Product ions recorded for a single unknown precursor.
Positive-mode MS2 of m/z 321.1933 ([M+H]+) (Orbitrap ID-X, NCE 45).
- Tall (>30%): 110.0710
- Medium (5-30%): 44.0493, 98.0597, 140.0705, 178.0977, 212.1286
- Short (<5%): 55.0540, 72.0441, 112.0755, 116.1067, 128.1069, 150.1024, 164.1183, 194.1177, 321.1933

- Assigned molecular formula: C16H24N4O3
- Resolved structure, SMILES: Cn1cc(N2CC(C(=O)N3CCOCC3(C)C)CCC2=O)cn1
